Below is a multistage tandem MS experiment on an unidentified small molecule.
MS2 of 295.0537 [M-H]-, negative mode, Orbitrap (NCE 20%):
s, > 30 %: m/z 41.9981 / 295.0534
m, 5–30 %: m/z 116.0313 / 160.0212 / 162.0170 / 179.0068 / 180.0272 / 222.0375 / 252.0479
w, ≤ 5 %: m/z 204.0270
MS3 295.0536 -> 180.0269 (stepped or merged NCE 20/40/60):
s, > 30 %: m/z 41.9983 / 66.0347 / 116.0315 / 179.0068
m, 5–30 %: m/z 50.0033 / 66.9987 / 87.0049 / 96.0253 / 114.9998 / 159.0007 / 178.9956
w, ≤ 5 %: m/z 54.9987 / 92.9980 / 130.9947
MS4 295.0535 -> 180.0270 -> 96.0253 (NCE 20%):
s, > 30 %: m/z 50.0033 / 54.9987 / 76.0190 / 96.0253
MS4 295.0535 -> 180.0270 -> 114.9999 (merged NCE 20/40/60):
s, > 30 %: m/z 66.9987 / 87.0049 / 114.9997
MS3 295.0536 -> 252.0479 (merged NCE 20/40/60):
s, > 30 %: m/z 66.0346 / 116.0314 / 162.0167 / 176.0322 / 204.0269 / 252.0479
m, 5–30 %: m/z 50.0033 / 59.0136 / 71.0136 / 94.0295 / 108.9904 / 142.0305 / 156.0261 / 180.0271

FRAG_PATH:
C10H10F3N2O5- -(CHNO)-> C9H9F3NO4-
1. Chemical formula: C10H11F3N2O5
2. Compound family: Pyrimidine nucleosides / Pyrimidine 2-deoxyribonucleosides
3. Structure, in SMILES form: O=c1[nH]c(=O)n(C2CC(O)C(CO)O2)cc1C(F)(F)F
4. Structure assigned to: Trifluridine
